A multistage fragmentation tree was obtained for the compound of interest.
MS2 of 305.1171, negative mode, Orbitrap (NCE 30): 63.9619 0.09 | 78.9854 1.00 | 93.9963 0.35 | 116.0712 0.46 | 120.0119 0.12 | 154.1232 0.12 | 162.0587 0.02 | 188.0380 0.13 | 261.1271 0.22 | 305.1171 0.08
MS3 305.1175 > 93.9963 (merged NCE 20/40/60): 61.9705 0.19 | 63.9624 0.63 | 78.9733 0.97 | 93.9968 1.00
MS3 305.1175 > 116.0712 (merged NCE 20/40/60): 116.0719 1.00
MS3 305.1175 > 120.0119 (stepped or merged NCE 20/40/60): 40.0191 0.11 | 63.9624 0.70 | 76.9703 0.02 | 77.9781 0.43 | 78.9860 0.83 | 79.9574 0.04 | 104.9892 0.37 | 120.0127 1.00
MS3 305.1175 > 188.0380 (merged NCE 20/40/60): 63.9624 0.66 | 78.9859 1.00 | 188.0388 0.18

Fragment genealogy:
C12H21N2O5S- -(C11H17NO3)-> CH4NO2S-
C12H21N2O5S- -(C7H11NO3S)-> C5H10NO2-
C12H21N2O5S- -(C9H15NO3)-> C3H6NO2S-
C12H21N2O5S- -(C5H11NO2)-> C7H10NO3S-
Ionization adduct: [M-H]-
What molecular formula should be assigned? C12H22N2O5S
Please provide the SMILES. N1(S(C)(=O)=O)CCC(C(=O)N(CCC)CC(=O)O)CC1
